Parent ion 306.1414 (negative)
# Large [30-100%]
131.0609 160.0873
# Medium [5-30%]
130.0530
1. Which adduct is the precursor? [M-H]-
2. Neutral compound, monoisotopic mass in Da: 307.1496
3. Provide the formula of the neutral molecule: C16H19F2N3O
4. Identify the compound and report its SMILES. O=C(NCCc1nc2ccccc2[nH]1)C1CCCC(F)(F)C1
5. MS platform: Orbitrap ID-X
6. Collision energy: 60% (normalized)
